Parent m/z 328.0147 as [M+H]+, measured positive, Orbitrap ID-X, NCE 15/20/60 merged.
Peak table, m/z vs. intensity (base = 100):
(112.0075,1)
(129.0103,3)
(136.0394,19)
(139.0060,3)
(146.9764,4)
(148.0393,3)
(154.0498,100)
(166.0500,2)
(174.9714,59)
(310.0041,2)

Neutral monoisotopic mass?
327.0065
Which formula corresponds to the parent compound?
C14H11Cl2NO4
What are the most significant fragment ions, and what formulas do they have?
174.9714 C7H5Cl2O+; 154.0498 C7H8NO3+; 136.0394 C7H6NO2+
Structure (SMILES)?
O=C(O)c1ccc(NCc2cc(Cl)cc(Cl)c2O)cc1O
